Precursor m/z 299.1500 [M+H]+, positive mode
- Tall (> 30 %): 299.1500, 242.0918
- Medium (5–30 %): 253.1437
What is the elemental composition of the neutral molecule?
C16H18N4O2
Which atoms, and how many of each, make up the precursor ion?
C16H19N4O2+
Major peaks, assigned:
253.1437 C15H17N4+, 242.0918 C13H12N3O2+
Annotated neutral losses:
CH2O2 (formic acid (or H2O + CO)) to 253.1437
Annotated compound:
2-(4-methylpiperazin-1-yl)-6-phenylpyrimidine-4-carboxylic acid
Inferred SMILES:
CN1CCN(c2nc(C(=O)O)cc(-c3ccccc3)n2)CC1
Instrument:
Orbitrap ID-X
CE:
20% (normalized)
